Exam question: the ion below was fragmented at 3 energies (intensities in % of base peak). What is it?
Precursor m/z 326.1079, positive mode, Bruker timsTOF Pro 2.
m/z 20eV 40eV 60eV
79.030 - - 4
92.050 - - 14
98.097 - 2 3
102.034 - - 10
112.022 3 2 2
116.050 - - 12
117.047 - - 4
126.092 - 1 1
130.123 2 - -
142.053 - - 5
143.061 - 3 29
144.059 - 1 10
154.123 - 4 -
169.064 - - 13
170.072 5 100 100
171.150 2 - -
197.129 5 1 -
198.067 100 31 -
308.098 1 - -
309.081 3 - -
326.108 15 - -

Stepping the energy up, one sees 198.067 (C11H8N3O+) lose its lead to 170.072 (C10H8N3+).
Question: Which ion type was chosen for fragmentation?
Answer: [M+H]+
Question: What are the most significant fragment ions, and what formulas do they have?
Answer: 198.067 C11H8N3O+, 170.072 C10H8N3+, 116.050 C8H6N+, 92.050 C6H6N+
Question: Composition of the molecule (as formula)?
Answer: C16H15N5OS
Question: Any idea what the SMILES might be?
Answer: Cc1csc(CNC(=O)c2cccc(Nc3ncccn3)c2)n1
